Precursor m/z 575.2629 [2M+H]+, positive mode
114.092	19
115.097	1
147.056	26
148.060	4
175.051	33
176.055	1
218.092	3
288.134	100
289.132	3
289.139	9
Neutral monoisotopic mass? 287.1270
State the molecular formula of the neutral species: C15H17N3O3
What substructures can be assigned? amide, benzene ring, morpholine, imidazole
Assigned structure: O=C(Cn1c(=O)[nH]c2ccccc21)N1CCOCC12CC2
Instrument: Bruker timsTOF Pro 2
CE: 40 eV
CCS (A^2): 234.7
